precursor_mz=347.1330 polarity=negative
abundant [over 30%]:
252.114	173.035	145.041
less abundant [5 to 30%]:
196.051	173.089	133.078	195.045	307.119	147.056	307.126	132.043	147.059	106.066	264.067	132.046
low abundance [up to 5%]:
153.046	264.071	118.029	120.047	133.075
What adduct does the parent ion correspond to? [M-H]-
What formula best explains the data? C17H18F2N4O2
Fragment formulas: 307.119 C17H15N4O2-, 252.114 C15H14N3O-, 173.089 C8H11F2N2-, 173.035 C9H5N2O2-, 147.056 C8H7N2O-, 145.041 C8H5N2O-, 118.029 C7H4NO-, 106.066 C7H8N-
Total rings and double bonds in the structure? 10
Candidate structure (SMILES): n1(CC(C)C)ncc(C(=O)Nc2cccc3c2C(=O)NC3)c1C(F)F
Instrument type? Bruker timsTOF Pro 2
Which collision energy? 40 eV
CCS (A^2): 182.2
